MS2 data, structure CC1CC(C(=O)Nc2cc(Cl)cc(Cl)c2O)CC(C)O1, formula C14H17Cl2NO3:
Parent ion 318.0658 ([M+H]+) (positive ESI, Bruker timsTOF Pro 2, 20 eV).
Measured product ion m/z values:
{"MZ": [141.091, 113.097, 69.071, 95.086, 300.056, 97.101, 318.065, 177.982, 203.963, 230.013, 83.050, 123.081, 258.009, 175.967], "i": [100, 88, 43, 37, 36, 28, 15, 10, 7, 5, 4, 4, 3, 2], "annotation": ["C8H13O2+", "C7H13O+", "C5H9+", "C7H11+", "C14H16Cl2NO2+", "C7H13+", "C14H18Cl2NO3+", "C6H6Cl2NO+", "C7H4Cl2NO2+", "C10H10Cl2NO+", "C5H7O+", "C8H11O+", "C11H10Cl2NO2+", "C6H4Cl2NO+"]}
CCS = 173.3
